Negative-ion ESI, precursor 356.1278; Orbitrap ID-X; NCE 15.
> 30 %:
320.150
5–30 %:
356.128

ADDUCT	[M+Cl]-
NEUTRAL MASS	321.1590
FORMULA	C18H19N5O
PRECURSOR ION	C18H19ClN5O-
SMILES	Cc1nc(C2CCN(C(=O)c3ccc4ncccc4c3)CC2)n[nH]1
NAME	6-[4-(5-METHYL-4H-1,2,4-TRIAZOL-3-YL)PIPERIDINE-1-CARBONYL]QUINOLINE
